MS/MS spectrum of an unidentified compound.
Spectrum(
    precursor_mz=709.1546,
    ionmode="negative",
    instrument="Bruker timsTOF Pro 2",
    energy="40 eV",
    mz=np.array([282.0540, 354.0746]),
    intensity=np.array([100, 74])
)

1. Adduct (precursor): [2M-H]-
2. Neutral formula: C16H18ClNO6
3. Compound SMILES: O=C(O)CCN(C(=O)c1cc(Cl)c2c(c1)OCO2)C1CCOCC1
